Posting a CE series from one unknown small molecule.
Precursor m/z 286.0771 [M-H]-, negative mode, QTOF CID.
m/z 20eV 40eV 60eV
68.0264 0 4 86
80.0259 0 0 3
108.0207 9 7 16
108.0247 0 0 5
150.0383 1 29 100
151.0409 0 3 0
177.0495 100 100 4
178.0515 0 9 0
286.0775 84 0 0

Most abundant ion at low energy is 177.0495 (C9H9N2S-); at high energy it is 150.0383 (C8H8NS-).
Q: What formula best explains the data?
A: C13H13N5OS
Q: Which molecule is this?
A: N-(4,6-dimethyl-1,3-benzothiazol-2-yl)-2-(1H-1,2,4-triazol-1-yl)acetamide
Q: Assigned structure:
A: c1ncnn1CC(=O)Nc1nc2c(C)cc(C)cc2s1
